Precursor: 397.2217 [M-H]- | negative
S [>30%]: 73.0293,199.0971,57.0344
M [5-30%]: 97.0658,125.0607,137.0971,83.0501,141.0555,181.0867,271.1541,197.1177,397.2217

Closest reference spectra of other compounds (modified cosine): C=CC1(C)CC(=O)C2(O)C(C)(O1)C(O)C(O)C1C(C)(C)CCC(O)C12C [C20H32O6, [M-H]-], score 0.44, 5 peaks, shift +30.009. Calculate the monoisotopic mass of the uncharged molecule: 398.2305. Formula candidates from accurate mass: C19H33F3O5 (+2.4 ppm), C17H30N6O5 (+3.0 ppm), C15H32F2N6O2S (+3.6 ppm), C21H34O7 (-3.7 ppm); 29 CHNOPSFCl formulas within 5 ppm. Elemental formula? C21H34O7. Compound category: Organic acids and derivatives > Carboxylic acids and derivatives > Dicarboxylic acids and derivatives. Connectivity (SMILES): CCC(CC1CCC(C(C)C(=O)O)O1)OC(=O)C(C)C1CCC(CC(C)=O)O1. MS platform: Orbitrap ID-X, MSn scans merged into one pseudo-MS2. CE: merged NCE 20/30/40/60.
